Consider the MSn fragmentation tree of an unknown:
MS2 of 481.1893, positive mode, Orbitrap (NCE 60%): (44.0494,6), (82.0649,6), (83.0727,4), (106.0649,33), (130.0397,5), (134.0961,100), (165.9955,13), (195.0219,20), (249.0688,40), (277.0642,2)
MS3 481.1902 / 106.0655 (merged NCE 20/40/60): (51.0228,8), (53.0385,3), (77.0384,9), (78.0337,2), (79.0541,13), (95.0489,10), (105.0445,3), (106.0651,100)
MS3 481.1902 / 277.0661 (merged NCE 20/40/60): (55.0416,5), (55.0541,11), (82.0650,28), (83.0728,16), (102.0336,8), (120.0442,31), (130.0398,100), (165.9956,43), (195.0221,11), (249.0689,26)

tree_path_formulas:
C25H29N4O4S+, minus C18H21N3O4S gives C7H8N+
Q: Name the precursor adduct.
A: [M+H]+
Q: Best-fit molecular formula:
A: C25H28N4O4S
Q: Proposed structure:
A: CC(NC(=O)C1CCN(S(=O)(=O)c2ccc(C#N)cc2)CC1)C(=O)N1CCCc2ccccc21
Q: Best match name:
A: 1-(4-CYANOBENZENESULFONYL)-N-[1-OXO-1-(1,2,3,4-TETRAHYDROQUINOLIN-1-YL)PROPAN-2-YL]PIPERIDINE-4-CARBOXAMIDE
